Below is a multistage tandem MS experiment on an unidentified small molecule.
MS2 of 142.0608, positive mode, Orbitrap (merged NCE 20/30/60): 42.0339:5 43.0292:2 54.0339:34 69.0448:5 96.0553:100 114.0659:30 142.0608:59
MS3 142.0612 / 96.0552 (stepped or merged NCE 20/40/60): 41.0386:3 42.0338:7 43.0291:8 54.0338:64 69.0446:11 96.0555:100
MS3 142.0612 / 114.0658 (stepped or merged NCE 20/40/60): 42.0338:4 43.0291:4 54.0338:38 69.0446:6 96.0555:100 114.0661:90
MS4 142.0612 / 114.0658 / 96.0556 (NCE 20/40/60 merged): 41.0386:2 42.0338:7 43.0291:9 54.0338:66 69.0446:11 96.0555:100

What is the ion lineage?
C5H8N3O2+, minus CH2O2 gives C4H6N3+
C5H8N3O2+, minus CO gives C4H8N3O+, minus H2O gives C4H6N3+
Adduct	[M+H]+
Formula	C5H7N3O2
Smiles	Cn1ncnc1CC(=O)O
